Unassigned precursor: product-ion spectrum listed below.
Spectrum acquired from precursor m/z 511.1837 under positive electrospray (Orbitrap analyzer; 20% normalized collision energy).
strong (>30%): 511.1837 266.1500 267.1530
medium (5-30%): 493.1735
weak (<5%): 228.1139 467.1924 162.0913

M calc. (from [M+H]+): 511.1837 - 1.0073 = 510.1764 Da
Of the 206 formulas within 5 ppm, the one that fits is C28H25F3N2O4 (-0.4 ppm, RDBE 16).
Main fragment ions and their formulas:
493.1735 C28H24F3N2O3+, loss of water (H2O)
467.1924 C27H26F3N2O2+, loss of carbon dioxide (CO2)
Everything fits c1(C#CCN2CCC(CCC(=O)c3ccnc4ccc(OC)cc34)C(C(=O)O)C2)cc(F)cc(F)c1F, a C28H25F3N2O4 molecule.
